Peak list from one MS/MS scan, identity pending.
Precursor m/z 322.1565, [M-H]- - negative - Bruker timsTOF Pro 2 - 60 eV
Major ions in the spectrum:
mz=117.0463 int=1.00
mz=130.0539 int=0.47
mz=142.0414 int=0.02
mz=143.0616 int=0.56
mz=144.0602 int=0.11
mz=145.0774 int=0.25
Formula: C19H21N3O2
Smiles: CCn1c(C(C)NCc2cccc(C(=O)O)c2)nc2ccccc21
